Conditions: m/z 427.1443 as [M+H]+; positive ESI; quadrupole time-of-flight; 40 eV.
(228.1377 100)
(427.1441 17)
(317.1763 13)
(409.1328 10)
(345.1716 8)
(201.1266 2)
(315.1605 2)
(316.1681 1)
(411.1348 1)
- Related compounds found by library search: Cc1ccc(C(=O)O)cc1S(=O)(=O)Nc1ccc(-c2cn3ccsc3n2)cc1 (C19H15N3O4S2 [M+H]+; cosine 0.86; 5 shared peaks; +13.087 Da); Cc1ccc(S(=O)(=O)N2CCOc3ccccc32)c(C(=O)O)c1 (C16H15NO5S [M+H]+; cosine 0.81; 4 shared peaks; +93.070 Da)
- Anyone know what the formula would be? C21H22N4O4S
- Deduced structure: Cc1ccc(C(=O)O)cc1S(=O)(=O)Nc1cccc(-c2nnc3n2CCCCC3)c1
